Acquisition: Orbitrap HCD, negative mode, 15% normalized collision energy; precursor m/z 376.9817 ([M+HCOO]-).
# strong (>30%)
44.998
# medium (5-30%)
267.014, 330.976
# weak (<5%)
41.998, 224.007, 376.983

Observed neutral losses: CH2O2 (formic acid from the adduct) to 330.976. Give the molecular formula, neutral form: C11H13BrN2O3S. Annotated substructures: amide, sulfonamide, benzene ring, aryl bromide. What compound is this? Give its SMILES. NC(=O)CN1C(c2ccc(Br)cc2)CCS1(=O)=O.
